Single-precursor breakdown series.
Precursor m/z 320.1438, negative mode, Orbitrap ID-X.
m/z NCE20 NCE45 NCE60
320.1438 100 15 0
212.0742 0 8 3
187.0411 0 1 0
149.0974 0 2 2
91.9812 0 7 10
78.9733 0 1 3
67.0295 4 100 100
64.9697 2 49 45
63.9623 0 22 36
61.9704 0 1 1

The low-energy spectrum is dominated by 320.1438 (C16H22N3O2S-), the high-energy spectrum by 67.0295 (C3H3N2-).
1. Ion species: [M-H]-
2. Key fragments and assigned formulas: 91.9812 CH2NO2S-, 67.0295 C3H3N2-, 64.9697 HO2S-, 63.9623 O2S-
3. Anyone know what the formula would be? C16H23N3O2S
4. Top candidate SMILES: Cc1cc(C)c(C)c(S(=O)(=O)NCCCn2ccnc2)c1C
